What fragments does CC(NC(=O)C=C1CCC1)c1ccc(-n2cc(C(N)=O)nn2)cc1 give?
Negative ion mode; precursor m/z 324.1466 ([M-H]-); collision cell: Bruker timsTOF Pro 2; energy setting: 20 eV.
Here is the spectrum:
mz: [116.0517, 142.0667, 159.0929, 161.0711, 185.0727, 186.0677, 200.0820, 210.0824, 324.1471]
intensity: [69, 260, 38, 52, 774, 56, 48, 52, 999]
ion: ["C8H6N-", "C10H8N-", null, null, "C11H9N2O-", "C10H8N3O-", "C11H10N3O-", null, "C17H18N5O2-"]
